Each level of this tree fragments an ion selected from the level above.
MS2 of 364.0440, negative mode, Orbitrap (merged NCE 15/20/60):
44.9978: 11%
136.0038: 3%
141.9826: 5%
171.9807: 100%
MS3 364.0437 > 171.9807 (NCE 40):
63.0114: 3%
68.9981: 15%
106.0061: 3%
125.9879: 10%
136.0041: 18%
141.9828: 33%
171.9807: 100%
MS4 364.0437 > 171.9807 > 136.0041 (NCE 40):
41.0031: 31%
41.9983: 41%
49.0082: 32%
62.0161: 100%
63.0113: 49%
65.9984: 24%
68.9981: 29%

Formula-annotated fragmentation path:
C13H15ClNO9- -(C7H12O6)-> C6H3ClNO3- -(ClH)-> C6H2NO3-
adduct: [M+HCOO]-
formula: C12H14ClNO7
smiles: CC1OC(Oc2ccc([N+](=O)[O-])cc2Cl)C(O)C(O)C1O
